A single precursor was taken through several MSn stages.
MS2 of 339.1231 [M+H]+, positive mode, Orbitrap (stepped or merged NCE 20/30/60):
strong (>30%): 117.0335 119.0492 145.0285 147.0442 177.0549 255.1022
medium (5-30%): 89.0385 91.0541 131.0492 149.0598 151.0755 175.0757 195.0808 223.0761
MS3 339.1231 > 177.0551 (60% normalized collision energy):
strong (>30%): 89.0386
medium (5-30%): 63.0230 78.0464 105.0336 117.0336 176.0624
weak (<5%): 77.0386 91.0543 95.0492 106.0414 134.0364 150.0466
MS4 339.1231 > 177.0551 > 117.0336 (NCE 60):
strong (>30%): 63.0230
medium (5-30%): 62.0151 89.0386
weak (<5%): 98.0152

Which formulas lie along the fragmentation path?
C20H19O5+ -(C10H10O2)-> C10H9O3+ -(C2H4O2)-> C8H5O+
What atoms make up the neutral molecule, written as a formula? C20H18O5. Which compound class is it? Phenylpropanoids and polyketides > Diarylheptanoids > Linear diarylheptanoids. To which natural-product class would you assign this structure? Shikimates and Phenylpropanoids / Diarylheptanoids / Linear diarylheptanoids. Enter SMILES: COc1cc(C=CC(=O)CC(=O)C=Cc2ccc(O)cc2)ccc1O. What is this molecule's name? Demethoxycurcumin. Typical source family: Zingiberaceae.
